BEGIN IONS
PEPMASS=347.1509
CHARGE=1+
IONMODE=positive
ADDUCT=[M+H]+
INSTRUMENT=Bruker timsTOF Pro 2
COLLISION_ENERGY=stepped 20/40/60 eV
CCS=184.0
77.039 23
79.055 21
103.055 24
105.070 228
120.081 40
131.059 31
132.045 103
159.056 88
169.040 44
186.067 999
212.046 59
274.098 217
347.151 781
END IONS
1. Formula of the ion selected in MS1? C20H19N4O2+
2. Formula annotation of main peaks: 274.098 C17H12N3O+; 186.067 C10H8N3O+; 169.040 C10H5N2O+; 159.056 C9H7N2O+; 120.081 C8H10N+; 105.070 C8H9+
3. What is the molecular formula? C20H18N4O2
4. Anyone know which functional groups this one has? amide; aniline nitrogen; benzene ring; furan; pyrimidine
5. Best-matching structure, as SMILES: CNC(=O)CC(Nc1ncnc2c1oc1ccccc12)c1ccccc1
